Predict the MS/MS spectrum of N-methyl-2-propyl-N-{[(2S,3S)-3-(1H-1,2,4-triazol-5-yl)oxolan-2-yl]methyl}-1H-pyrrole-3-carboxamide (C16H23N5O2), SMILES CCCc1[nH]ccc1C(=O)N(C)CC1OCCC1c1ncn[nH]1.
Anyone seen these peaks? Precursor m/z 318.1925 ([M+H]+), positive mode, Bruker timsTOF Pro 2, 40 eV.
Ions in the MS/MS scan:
(80.0501, 6); (93.0576, 2); (107.0373, 3); (108.0816, 8); (110.0721, 10); (122.0723, 2); (124.0889, 5); (136.0764, 100); (152.0828, 96); (183.1249, 20).
